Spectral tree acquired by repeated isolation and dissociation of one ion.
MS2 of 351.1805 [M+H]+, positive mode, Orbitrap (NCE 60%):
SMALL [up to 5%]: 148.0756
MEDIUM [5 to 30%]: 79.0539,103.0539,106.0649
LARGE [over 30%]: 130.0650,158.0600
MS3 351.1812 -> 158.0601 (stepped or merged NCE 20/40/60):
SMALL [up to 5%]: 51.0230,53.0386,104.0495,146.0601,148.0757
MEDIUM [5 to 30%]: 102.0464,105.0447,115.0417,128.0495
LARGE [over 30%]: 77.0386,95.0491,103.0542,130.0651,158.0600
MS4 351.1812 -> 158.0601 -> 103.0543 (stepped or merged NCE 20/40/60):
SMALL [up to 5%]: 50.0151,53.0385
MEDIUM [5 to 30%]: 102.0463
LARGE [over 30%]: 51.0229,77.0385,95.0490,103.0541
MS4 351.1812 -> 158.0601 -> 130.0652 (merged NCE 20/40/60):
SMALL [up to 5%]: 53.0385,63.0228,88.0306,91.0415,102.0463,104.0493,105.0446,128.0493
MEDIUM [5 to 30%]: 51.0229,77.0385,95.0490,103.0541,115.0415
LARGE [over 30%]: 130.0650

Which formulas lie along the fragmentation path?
C20H23N4O2+ -(C10H15N3O)-> C10H8NO+ -(C2HNO)-> C8H7+
C20H23N4O2+ -(C10H15N3O)-> C10H8NO+ -(CO)-> C9H8N+
- Molecular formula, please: C20H22N4O2
- Enter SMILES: Cc1cc2ccc(C(=O)NCc3cccc(N4CCOCC4)n3)cn2c1
